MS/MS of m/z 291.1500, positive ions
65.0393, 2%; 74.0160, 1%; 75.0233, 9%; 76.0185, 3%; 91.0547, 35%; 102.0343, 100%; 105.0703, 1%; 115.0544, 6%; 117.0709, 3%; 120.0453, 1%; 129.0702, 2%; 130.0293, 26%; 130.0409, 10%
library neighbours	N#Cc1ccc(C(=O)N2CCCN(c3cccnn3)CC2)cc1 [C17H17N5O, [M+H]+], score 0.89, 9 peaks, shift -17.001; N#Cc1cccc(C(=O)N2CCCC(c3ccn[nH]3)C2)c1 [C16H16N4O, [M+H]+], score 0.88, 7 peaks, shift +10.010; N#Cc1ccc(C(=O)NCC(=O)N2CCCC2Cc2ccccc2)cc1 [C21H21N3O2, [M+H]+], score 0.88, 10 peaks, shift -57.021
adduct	[M+H]+
neutral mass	290.1419
formula	C19H18N2O
fragments	130.0409 C9H6O+; 130.0293 C8H4NO+; 102.0343 C7H4N+; 91.0547 C7H7+; 75.0233 C6H3+
smiles	N#Cc1ccc(C(=O)N2CCCC2Cc2ccccc2)cc1
instrument	Bruker timsTOF Pro 2
collision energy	60 eV
ccs	170.7
